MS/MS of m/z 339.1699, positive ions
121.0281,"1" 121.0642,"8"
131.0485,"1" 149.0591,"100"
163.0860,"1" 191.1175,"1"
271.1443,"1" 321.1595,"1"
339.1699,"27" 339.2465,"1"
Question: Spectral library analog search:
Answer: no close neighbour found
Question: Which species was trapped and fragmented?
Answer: [M+H]+
Question: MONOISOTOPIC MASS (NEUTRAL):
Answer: 338.1630
Question: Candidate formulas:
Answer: C17H26ClF3O (+0.6 ppm), C20H22N2O3 (-1.2 ppm), C15H31ClN2S2 (+2.7 ppm), C13H22N8OS (-3.3 ppm), C13H28ClN4O2P (-3.6 ppm); 22 CHNOPSFCl formulas within 5 ppm
Question: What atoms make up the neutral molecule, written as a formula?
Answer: C20H22N2O3
Question: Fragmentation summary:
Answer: 149.0591 C9H9O2+, 121.0642 C8H9O+
Question: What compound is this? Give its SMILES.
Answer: CCOc1ccccc1C(=O)Nc1cccc(NC(=O)C2CC2)c1C
Question: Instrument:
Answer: Orbitrap ID-X
Question: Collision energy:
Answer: NCE 20
